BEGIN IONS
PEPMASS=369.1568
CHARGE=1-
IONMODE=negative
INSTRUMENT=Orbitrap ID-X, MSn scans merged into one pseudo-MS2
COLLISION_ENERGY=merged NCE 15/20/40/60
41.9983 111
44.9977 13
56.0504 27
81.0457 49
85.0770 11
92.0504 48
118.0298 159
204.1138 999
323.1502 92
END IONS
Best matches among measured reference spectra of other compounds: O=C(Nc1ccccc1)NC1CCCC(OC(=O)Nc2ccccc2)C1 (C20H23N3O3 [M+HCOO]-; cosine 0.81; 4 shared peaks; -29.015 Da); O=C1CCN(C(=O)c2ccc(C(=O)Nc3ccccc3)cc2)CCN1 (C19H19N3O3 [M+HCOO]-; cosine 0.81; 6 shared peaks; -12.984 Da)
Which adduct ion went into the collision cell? [M+HCOO]-
What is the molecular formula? C18H20N4O2
Which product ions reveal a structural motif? 41.9983 = cyanate
Proposed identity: 1,4-Piperazinedicarboxanilide
Give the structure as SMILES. O=C(Nc1ccccc1)N1CCN(C(=O)Nc2ccccc2)CC1
